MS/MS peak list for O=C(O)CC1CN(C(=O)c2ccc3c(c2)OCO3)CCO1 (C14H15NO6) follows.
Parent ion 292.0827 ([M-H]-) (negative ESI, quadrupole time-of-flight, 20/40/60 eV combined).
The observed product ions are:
mz = [91.0183,121.0288,165.0194,208.0618,292.0837];
RelativeIntensity = [31,46,100,9,15];
ann = ["C6H3O-","C7H5O2-","","C10H10NO4-","C14H14NO6-"]
